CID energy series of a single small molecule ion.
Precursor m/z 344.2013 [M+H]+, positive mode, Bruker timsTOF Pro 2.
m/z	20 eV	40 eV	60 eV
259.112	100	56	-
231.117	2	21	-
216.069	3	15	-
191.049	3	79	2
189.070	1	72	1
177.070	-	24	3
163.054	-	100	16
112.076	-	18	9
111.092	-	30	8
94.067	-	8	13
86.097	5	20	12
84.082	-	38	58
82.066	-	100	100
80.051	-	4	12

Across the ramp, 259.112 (C11H19N2O3S+) is the base peak at the low end and 82.066 (C5H8N+) at the high end.
Fragments	259.112 C11H19N2O3S+, 231.117 C10H19N2O2S+, 216.069 C9H14NO3S+, 112.076 C6H10NO+, 111.092 C6H11N2+, 94.067 C6H8N+, 86.097 C5H12N+, 84.082 C5H10N+
Formula	C16H29N3O3S
Name	N-(pent-4-en-2-yl)-1-(piperidine-1-sulfonyl)piperidine-4-carboxamide
Smiles	C=CCC(C)NC(=O)C1CCN(S(=O)(=O)N2CCCCC2)CC1
